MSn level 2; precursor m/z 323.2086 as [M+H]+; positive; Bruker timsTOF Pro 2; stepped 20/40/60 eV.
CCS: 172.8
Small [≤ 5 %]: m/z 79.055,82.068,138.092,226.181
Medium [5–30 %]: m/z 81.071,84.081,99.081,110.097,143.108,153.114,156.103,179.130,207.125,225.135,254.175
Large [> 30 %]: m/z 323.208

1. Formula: C16H26N4O3
2. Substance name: 2-[(oxan-2-yl)methoxy]-1-[3-(1H-1,2,4-triazol-1-yl)piperidin-1-yl]propan-1-one
3. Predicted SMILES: c1ncn(C2CCCN(C(=O)C(C)OCC3CCCCO3)C2)n1
